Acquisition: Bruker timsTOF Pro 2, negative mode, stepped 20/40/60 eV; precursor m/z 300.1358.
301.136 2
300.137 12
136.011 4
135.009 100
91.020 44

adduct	[M-H]-
formula	C16H19N3O3
precursor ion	C16H18N3O3-
smiles	CC1CCN(C(=O)c2ccc(O)cc2O)CC1n1ccnc1
